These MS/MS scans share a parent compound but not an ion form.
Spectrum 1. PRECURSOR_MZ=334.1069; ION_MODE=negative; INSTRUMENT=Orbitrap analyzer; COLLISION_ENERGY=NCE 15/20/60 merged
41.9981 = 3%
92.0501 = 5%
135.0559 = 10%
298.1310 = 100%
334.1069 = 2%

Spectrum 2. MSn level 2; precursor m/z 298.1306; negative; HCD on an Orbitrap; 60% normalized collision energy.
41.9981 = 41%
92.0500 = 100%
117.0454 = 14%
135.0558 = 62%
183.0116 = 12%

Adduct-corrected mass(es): 299.1375 from 334.1069 as [M+Cl]-, 299.1379 from 298.1306 as [M-H]-.
Question: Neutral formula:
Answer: C15H17N5O2
Question: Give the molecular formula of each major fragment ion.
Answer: from the [M-H]- precursor, 135.0558 C7H7N2O-; 117.0454 C7H5N2-; 92.0500 C6H6N-; 41.9981 CNO-
Question: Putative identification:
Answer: N-(4-carbamoylphenyl)-1-methyl-4,5,6,7-tetrahydro-1H-1,2,3-benzotriazole-6-carboxamide
Question: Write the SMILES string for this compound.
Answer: Cn1nnc2c1CC(C(=O)Nc1ccc(C(N)=O)cc1)CC2
